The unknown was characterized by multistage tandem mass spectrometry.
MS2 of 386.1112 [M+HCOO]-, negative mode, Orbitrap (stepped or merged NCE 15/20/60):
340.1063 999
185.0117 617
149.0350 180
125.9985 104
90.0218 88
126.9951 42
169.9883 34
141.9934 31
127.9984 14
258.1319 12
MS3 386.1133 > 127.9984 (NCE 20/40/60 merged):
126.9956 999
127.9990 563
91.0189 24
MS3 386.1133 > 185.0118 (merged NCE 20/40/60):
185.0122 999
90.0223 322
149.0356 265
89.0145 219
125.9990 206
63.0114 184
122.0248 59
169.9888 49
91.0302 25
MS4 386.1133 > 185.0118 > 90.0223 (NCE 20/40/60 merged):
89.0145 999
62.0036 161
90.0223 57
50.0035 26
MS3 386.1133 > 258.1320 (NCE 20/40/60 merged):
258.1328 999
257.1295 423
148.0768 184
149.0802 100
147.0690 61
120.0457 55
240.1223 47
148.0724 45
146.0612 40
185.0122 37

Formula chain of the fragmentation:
C16H21ClN3O6- -(C9H15NO4)-> C7H6ClN2O2- -(C2H4ClO2)-> C5H2N2-
1. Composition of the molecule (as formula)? C15H20ClN3O4
2. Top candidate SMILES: COC(=O)c1ncc(NC(=O)NCC2CCCC(C)O2)cc1Cl
